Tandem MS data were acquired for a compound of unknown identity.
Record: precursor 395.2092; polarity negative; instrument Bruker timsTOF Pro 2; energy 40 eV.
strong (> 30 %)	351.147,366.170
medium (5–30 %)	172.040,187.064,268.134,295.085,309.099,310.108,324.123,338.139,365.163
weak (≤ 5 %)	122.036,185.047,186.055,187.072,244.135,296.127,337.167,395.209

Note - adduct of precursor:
[M-H]-
Top-ranked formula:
C22H28N4O3
Structure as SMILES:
C(=O)(Nc1cc(C)nn1C(C)(C)C)c1cc2c(OCC)cc3c(c2[nH]1)OC(C)C3
